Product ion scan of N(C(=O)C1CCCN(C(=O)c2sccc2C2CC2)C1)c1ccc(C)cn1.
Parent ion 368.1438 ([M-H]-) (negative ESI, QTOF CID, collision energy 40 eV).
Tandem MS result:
107.061;747 C6H7N2-
122.017;41
122.021;110 C7H6S-
123.027;999 C7H7S-
150.037;52
192.050;40 C10H10NOS-
Collision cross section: 194.3
